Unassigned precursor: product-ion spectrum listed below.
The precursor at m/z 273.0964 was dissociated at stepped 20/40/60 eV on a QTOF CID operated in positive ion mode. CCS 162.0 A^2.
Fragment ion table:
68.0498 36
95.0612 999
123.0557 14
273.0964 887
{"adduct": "[M+H]+", "formula": "C11H11F3N4O", "groups": "pyrazole, trifluoromethyl", "name": "5-[(1-methyl-1H-pyrazol-4-yl)methyl]-3-[1-(trifluoromethyl)cyclopropyl]-1,2,4-oxadiazole", "smiles": "Cn1cc(Cc2nc(C3(C(F)(F)F)CC3)no2)cn1"}
